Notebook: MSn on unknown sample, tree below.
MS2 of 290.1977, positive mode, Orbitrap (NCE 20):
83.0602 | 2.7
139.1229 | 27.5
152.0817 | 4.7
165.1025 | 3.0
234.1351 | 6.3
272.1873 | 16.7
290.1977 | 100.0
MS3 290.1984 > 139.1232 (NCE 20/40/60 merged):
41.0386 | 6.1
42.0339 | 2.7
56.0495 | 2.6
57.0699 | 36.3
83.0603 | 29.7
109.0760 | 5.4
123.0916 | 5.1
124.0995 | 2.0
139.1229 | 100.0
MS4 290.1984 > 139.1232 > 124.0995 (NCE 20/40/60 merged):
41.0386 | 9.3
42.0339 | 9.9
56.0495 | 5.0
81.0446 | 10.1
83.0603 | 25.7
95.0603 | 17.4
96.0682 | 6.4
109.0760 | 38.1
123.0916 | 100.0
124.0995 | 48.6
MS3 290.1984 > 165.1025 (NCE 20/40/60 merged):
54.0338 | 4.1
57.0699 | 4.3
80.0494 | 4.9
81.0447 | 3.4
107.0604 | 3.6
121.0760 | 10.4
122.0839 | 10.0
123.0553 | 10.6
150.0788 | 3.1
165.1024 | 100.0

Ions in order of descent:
C15H24N5O+ -(C7H9N3O)-> C8H15N2+ -(CH3)-> C7H12N2+
C15H24N5O+ -(C6H11N3)-> C9H13N2O+
Question: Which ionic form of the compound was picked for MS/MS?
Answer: [M+H]+
Question: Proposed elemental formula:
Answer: C15H23N5O
Question: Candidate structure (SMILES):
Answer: CCc1[nH]nc(NC(=O)c2cc(C(C)(C)C)nn2C)c1C
